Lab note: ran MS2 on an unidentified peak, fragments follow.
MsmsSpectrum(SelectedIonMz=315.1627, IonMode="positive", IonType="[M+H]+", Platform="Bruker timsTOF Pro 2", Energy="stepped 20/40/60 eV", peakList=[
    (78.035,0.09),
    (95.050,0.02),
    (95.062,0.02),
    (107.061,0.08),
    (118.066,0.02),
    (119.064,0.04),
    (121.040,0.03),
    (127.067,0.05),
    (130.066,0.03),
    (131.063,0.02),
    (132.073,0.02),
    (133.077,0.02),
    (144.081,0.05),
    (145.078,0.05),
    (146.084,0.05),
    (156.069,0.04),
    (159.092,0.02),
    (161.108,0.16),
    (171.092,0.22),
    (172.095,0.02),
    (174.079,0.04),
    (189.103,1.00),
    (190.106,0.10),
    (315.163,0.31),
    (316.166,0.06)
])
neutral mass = 314.1543
precursor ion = C17H20FN4O+
formula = C17H19FN4O
rdbe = 10
smiles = CC1CN(c2ccccn2)CC1C(=O)N(C)c1ncccc1F
